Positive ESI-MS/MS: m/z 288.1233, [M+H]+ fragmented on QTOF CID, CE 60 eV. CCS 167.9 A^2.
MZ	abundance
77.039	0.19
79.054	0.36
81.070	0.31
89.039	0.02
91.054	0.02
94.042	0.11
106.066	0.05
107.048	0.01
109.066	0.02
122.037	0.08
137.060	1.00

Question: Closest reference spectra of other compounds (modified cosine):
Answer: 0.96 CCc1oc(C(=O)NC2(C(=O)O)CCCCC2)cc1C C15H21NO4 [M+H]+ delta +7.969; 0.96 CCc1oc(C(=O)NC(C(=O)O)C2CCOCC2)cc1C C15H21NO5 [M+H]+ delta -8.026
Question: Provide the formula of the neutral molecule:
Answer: C16H17NO4
Question: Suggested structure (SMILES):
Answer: CCc1oc(C(=O)NC(C(=O)O)c2ccccc2)cc1C
